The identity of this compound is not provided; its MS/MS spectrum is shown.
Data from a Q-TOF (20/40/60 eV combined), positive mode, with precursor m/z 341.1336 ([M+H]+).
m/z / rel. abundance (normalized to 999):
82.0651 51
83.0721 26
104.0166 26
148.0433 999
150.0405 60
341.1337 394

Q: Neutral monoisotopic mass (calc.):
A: 340.1257
Q: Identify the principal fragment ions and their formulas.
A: 148.0433 C5H10NO2S+; 82.0651 C5H8N+
Q: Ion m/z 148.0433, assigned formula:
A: C5H10NO2S+
Q: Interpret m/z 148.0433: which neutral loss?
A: C11H12FNO
Q: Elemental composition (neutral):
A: C16H21FN2O3S
Q: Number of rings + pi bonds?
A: 7
Q: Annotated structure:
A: O=C(CN1CCS(=O)(=O)CC1)N1CCCC1c1ccc(F)cc1
